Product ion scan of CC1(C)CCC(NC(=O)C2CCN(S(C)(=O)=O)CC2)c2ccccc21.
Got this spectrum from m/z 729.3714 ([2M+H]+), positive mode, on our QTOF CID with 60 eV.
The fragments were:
117.0697, 9
131.0875, 2
159.1173, 100
162.0593, 12
190.0540, 16
207.0799, 16
